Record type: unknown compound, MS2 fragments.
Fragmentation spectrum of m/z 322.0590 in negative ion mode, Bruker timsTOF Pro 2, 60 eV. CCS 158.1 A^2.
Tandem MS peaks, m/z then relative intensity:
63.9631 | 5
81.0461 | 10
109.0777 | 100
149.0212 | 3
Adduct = [M-H]-
Formula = C10H12F3N5O2S
Smiles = CCn1cc(S(=O)(=O)Nc2c[nH]nc2C(F)(F)F)nc1C
Name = 1-ethyl-2-methyl-N-[3-(trifluoromethyl)-1H-pyrazol-4-yl]-1H-imidazole-4-sulfonamide
